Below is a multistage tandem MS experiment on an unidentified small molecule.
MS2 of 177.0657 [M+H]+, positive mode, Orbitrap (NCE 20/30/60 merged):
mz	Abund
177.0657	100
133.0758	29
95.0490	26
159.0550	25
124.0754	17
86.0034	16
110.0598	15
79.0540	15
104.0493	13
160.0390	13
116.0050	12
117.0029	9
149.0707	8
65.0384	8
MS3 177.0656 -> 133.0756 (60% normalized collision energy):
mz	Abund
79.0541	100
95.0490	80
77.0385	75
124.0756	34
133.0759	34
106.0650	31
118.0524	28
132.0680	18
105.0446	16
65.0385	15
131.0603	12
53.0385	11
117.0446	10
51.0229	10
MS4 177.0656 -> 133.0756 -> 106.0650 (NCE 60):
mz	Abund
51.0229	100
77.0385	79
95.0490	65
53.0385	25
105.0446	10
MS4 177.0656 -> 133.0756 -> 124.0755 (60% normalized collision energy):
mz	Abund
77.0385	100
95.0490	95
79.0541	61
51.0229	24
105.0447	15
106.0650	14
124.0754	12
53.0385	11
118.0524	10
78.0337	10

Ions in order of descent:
C9H9N2O2+ -(CO2)-> C8H9N2+ -(CHN)-> C7H8N+
formula	C9H8N2O2
smiles	Cc1ccn2ncc(C(=O)O)c2c1
